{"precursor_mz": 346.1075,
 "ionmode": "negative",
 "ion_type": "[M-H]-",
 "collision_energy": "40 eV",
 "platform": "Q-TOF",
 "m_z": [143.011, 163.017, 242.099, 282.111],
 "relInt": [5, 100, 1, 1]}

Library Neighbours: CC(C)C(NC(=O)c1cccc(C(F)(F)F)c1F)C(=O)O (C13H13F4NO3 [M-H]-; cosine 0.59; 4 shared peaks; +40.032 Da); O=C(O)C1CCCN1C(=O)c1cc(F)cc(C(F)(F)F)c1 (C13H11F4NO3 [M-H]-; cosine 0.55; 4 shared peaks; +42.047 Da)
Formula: C16H17F4NO3
Groups: carboxylic acid, amide, benzene ring, trifluoromethyl, aryl fluoride
Smiles: O=C(O)CC1CCCN(C(=O)c2ccc(F)cc2C(F)(F)F)CC1
